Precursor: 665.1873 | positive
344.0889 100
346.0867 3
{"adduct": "[2M+Na]+", "formula": "C14H16ClN5O2", "instrument": "Bruker timsTOF Pro 2", "collision_energy": "40 eV", "ccs": "245.8"}
